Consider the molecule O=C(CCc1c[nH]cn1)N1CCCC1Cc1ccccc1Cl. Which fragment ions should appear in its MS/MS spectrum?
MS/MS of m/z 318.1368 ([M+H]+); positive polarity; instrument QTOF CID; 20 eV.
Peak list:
81.0452 (23), 123.0556 (367), 196.0890 (999), 318.1371 (478)
